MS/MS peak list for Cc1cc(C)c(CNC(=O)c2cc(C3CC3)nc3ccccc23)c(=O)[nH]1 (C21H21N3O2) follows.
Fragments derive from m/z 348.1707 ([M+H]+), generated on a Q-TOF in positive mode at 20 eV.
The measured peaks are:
348.171  100 "C21H22N3O2+"
136.076  74 "C8H10NO+"
213.103  46 "C13H13N2O+"
225.102  5 "C14H13N2O+"
124.076  2 "C7H10NO+"
Ion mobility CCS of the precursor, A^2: 188.8
